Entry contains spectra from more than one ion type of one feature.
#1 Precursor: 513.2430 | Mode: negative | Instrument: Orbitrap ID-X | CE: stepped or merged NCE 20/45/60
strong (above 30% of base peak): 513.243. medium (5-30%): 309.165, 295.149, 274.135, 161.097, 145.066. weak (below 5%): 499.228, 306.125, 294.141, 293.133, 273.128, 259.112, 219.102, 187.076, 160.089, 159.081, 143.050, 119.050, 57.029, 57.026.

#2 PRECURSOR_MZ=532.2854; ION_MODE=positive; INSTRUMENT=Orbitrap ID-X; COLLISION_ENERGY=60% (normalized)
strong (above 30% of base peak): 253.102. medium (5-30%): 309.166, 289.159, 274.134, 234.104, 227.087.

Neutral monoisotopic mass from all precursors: 514.2503 from 513.2430 as [M-H]-; 514.2516 from 532.2854 as [M+NH4]+.
formula: C33H35FO4
fragments: from the [M+NH4]+ precursor, 309.166 C21H22FO+, 289.159 C21H21O+, 274.134 C20H18O+, 253.102 C17H14FO+, 227.087 C15H12FO+
smiles: COc1ccc(F)c(-c2ccc(COc3cccc(C(CC(=O)O)C4CC4)c3)cc2C2=CCCC2(C)C)c1
